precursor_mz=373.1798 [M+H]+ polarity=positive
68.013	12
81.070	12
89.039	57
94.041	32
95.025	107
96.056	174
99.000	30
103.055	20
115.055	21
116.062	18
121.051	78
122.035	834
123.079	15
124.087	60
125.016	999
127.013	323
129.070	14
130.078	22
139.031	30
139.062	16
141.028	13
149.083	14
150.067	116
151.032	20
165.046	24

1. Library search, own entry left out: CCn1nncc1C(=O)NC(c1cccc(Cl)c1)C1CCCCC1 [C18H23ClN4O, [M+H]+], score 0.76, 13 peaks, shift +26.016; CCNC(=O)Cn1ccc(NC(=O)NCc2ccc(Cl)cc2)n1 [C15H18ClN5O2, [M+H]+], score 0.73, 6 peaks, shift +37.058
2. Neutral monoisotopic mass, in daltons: 372.1717
3. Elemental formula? C20H25ClN4O
4. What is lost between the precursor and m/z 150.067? C13H18ClN
5. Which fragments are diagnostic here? 125.016 = chlorobenzyl
6. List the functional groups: amide; benzene ring; pyrazole; aryl chloride
7. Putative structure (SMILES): O=C(NC1CCCCCC1c1ccc(Cl)cc1)c1cnn2c1NCCC2
8. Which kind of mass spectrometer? Bruker timsTOF Pro 2
9. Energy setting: 60 eV
10. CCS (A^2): 190.3
